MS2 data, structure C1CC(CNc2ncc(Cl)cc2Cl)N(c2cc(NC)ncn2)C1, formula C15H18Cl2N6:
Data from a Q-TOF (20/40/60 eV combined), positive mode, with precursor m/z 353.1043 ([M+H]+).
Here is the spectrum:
strong (>30%): 191.130 353.105
medium (5-30%): 81.045 137.083 149.085 163.098 174.983
weak (<5%): 109.064
